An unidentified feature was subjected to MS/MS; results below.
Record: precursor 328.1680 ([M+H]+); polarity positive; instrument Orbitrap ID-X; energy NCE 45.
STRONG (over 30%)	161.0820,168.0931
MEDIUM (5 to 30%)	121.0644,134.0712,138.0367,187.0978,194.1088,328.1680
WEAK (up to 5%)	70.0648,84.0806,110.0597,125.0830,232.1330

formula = C16H18FN7
smiles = CCc1ncnc(N2CCN(c3ncnc4cc[nH]c34)CC2)c1F
